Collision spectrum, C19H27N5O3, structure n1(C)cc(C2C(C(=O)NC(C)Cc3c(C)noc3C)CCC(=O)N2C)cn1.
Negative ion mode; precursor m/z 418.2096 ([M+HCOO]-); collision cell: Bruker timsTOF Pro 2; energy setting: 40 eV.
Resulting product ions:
S (>30%) at m/z 372.206 [C19H26N5O3-]	192.114 [C10H14N3O-]	98.061 [C5H8NO-]	110.061 [C6H8NO-].
M (5-30%) at m/z 261.135 [C13H17N4O2-]	161.072 [C9H9N2O-]	153.103 [C8H13N2O-]	235.120 [C11H15N4O2-].
